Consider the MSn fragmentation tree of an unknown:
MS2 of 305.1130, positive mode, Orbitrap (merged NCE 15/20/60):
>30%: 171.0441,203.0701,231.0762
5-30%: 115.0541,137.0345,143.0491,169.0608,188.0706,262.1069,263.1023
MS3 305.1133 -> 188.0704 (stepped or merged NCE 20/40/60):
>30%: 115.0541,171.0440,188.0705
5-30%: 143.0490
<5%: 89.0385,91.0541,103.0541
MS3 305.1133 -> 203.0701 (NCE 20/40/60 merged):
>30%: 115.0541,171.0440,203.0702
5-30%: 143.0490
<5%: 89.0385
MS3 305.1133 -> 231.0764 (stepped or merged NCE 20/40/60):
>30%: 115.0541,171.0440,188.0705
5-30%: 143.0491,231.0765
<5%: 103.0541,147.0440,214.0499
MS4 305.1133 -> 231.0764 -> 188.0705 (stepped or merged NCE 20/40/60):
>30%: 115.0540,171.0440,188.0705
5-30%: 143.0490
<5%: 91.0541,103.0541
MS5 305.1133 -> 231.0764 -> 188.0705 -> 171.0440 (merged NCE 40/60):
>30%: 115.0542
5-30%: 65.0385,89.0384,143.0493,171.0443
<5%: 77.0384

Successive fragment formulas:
C15H17N2O5+ -(C4H7NO3)-> C11H10NO2+
C15H17N2O5+ -(C3H6N2O2)-> C12H11O3+
C15H17N2O5+ -(C3H6O2)-> C12H11N2O3+ -(CHNO)-> C11H10NO2+ -(H3N)-> C11H7O2+
adduct	[M+H]+
formula	C15H16N2O5
smiles	c1ccc2c(c1)OC1(C)NC(=O)N(C(C)=O)C2C1C(=O)OC
name	(Chimeric precursor selection)
